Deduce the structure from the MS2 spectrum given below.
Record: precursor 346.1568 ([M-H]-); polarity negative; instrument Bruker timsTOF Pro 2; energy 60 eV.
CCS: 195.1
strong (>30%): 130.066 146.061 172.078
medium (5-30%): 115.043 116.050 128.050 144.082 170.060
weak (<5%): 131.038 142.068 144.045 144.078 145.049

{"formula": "C21H21N3O2", "smiles": "CC(NC(=O)c1cc2ccccc2n1C)c1ccc2c(c1)CCC(=O)N2"}
